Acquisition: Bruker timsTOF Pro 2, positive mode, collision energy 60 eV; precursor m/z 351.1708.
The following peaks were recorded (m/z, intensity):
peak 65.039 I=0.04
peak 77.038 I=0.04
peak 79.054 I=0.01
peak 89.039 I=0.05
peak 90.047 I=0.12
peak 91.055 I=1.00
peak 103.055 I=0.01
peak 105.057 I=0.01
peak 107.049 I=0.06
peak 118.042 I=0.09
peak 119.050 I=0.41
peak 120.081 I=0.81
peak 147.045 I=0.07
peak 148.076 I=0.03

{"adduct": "[M+H]+", "formula": "C21H22N2O3", "smiles": "CNC(=O)c1ccc(CN(C(=O)c2ccc3c(c2)COC3)C2CC2)cc1"}
